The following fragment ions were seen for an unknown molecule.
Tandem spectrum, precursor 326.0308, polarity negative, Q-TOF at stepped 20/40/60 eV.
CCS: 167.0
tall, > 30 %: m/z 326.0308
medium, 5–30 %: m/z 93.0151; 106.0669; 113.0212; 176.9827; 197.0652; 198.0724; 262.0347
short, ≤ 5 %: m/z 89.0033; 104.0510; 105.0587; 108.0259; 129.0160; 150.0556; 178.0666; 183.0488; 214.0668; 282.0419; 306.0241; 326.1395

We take [M-H]-, so the intact neutral weighs 326.0308 + 1.0073 = 327.0381 Da.
84 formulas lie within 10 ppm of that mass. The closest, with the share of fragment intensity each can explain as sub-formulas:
C14H11F2NO4S +1.2 ppm, 100%
C11H12F3NO5S -2.3 ppm, 100%
C8H15FN5O2PS2 -2.5 ppm, 100%
While C14H11F2NO4S and C11H12F3NO5S explain an equal share of the peaks, the assignment goes to C14H11F2NO4S (+1.2 ppm, RDBE 9).
My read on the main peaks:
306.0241 C14H9FNO4S-, loss of hydrogen fluoride (FH)
262.0347 C13H9FNO2S-, loss of CHFO2
176.9827 C6H3F2O2S-, loss of C8H7NO2
113.0212 C6H3F2-, loss of C8H7NO4S
93.0151 C6H2F-, loss of C8H8FNO4S
Rough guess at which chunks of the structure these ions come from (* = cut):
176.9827 *S(=O)(=O)c1ccc(F)cc1F
113.0212 *c1ccc(F)cc1F
It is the C14H11F2NO4S compound drawn as Cc1ccc(NS(=O)(=O)c2ccc(F)cc2F)cc1C(=O)O.
